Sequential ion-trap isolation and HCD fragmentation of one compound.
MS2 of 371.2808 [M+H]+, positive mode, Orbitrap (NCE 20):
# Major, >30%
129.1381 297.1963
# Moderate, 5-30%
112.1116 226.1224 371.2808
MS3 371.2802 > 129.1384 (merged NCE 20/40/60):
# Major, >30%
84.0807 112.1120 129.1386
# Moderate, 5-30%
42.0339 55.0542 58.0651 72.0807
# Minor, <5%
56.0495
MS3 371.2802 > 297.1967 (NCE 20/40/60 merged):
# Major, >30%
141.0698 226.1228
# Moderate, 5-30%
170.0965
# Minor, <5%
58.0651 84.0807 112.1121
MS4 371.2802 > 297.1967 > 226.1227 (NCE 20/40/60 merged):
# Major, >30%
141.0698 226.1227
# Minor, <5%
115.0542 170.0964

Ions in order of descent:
C22H35N4O+ -(C15H18N2O)-> C7H17N2+
C22H35N4O+ -(C3H10N2)-> C19H25N2O+ -(C4H9N)-> C15H16NO+
1. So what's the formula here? C22H34N4O
2. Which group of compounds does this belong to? Naphthalenes
3. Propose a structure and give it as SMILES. NCCCNCCCCNCCCNC(=O)Cc1cccc2ccccc12
4. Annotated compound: Naspm
